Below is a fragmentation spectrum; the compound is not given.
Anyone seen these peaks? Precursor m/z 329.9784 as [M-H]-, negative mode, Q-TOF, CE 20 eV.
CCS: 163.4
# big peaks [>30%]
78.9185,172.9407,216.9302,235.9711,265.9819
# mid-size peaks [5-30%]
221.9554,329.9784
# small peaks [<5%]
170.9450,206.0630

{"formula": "C12H11BrFNO4", "smiles": "O=C(O)C1COCCN1C(=O)c1cc(Br)ccc1F"}
